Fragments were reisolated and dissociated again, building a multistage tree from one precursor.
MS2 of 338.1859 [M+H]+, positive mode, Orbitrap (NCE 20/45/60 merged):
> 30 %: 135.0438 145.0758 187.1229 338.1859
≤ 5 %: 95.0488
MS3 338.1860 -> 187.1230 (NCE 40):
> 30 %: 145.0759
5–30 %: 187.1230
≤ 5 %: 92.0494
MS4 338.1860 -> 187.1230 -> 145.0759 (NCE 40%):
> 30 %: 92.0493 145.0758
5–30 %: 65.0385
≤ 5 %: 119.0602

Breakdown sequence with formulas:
C20H24N3O2+ -(C8H9NO2)-> C12H15N2+ -(C3H6)-> C9H9N2+
Formula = C20H23N3O2
Smiles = CCCn1c(CCNC(=O)c2ccccc2OC)nc2ccccc21
